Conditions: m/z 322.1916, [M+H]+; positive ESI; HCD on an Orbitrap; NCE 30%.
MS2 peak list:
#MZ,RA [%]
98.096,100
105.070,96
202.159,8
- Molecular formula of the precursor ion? C20H24N3O+
- Major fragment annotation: 202.159 C14H20N+, 105.070 C8H9+, 98.096 C6H12N+
- Calculated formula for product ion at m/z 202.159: C14H20N+
- Name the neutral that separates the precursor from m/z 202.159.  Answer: C6H4N2O
- Formula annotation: C20H23N3O
- What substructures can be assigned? tertiary amine; nitrile; benzene ring; pyridine; piperidine
- Any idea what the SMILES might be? CC(c1ccccc1)N1CCC(COc2cc(C#N)ccn2)CC1
